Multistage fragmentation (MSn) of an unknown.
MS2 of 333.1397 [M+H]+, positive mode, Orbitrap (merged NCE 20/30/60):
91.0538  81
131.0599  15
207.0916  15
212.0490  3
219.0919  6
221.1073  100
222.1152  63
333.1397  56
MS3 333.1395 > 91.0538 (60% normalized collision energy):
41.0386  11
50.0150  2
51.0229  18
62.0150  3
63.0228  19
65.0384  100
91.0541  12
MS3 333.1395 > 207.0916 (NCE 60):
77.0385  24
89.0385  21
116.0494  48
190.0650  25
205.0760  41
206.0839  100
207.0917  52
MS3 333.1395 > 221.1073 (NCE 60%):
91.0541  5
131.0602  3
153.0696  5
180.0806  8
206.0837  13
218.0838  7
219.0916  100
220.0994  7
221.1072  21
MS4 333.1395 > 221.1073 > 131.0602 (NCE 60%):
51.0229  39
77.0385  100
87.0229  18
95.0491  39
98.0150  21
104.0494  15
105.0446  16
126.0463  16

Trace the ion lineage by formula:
C21H18FN2O+ -(C14H11FN2O)-> C7H7+
C21H18FN2O+ -(C7H7FO)-> C14H11N2+
C21H18FN2O+ -(C6H5FO)-> C15H13N2+ -(C7H6)-> C8H7N2+
{"formula": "C21H17FN2O", "smiles": "Fc1ccc(OCc2nc3ccccc3n2Cc2ccccc2)cc1"}
